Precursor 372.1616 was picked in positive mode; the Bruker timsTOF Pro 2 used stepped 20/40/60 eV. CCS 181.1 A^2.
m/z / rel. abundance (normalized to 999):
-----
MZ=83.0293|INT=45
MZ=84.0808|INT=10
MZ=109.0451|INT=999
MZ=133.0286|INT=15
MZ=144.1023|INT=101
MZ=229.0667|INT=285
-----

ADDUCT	[M+H]+
FORMULA	C21H22FNO4
FRAGMENTS	229.0667 C14H10FO2+; 144.1023 C7H14NO2+; 109.0451 C7H6F+
GROUPS	ester; amide; benzene ring; piperidine; aryl fluoride
SMILES	O=C(OCC(=O)N1CCCCC1)c1ccccc1OCc1ccc(F)cc1
